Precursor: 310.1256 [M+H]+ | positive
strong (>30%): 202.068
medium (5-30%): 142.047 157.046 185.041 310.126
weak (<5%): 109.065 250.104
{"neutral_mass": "309.1176", "candidate_formulas": "C11H15N7O4 (-0.7 ppm), C16H17F2NO3 (+2.2 ppm), C19H16FNO2 (+5.9 ppm); 33 CHNOPSFCl formulas within 10 ppm", "formula": "C16H17F2NO3", "fragments": "202.068 C9H10F2NO2+, 185.041 C9H7F2O2+, 157.046 C8H7F2O+, 142.047 C7H6F2N+", "groups": "ester; amide; methoxy; benzene ring; aryl fluoride", "smiles": "COC(=O)C(NC(=O)CC1C=CCC1)c1cc(F)ccc1F", "instrument": "Bruker timsTOF Pro 2", "collision_energy": "20 eV", "ccs": "167.4"}
